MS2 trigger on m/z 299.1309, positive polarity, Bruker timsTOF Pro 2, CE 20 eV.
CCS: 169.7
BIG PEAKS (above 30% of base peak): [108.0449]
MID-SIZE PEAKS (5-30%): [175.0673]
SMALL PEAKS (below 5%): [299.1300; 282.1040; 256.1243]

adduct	[M+H]+
candidate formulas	C18H19ClN2 (-0.2 ppm), C15H22O4S (-0.9 ppm), C16H15FN4O (+2.1 ppm), C10H17F3N4O3 (-5.5 ppm), C15H19FO5 (+6.6 ppm); 32 CHNOPSFCl formulas within 10 ppm
formula	C16H15FN4O
fragments	175.0673 C10H8FN2+; 108.0449 C6H6NO+
smiles	Cc1[nH]ccc1C(=O)NCc1ccn(-c2ccc(F)cc2)n1
